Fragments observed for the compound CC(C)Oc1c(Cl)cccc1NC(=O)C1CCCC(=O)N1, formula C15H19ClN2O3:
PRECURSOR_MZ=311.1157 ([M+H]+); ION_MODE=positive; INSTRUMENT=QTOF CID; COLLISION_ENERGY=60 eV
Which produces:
high, 30-100%: 70.065; 98.060. mid, 5-30%: 80.049; 109.052; 144.020. low, 0-5%: 68.050; 90.034; 108.044; 144.079.
